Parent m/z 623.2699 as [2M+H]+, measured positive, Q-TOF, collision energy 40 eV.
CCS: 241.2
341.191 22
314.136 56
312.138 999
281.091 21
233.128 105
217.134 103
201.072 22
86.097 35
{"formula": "C14H21N3O3S", "fragments": "312.138 C14H22N3O3S+, 217.134 C13H17N2O+, 86.097 C5H12N+", "smiles": "CNS(=O)(=O)c1ccc(CNC(=O)NCC2CCC2)cc1"}
